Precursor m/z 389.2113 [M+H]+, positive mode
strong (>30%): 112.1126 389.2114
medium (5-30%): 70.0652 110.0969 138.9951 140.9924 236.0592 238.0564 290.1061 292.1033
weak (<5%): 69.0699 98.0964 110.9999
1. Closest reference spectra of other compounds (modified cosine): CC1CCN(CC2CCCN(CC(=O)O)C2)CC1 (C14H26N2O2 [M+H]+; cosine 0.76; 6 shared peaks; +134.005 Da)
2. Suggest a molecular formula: C21H29ClN4O
3. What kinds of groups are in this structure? tertiary amine, benzene ring, piperidine, aryl chloride
4. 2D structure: CC1CCN(CC2CCCN(Cc3noc(-c4cccc(Cl)c4)n3)C2)CC1
5. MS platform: Bruker timsTOF Pro 2
6. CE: stepped 20/40/60 eV
7. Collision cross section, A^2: 194.4
